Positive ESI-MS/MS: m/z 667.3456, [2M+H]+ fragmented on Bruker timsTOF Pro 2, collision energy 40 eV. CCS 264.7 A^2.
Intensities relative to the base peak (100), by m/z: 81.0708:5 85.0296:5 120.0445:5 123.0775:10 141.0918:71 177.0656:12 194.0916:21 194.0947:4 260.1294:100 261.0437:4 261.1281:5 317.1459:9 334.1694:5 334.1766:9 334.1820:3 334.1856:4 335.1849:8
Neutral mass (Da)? 333.1689. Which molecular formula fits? C17H23N3O4. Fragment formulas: 334.1766 C17H24N3O4+; 260.1294 C15H18NO3+; 194.0916 C9H12N3O2+; 177.0656 C9H9N2O2+; 141.0918 C8H13O2+; 120.0445 C7H6NO+; 85.0296 C4H5O2+; 81.0708 C6H9+. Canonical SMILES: NC(=O)CNC(=O)c1ccc(NC(=O)CCC2CCCCO2)cc1.
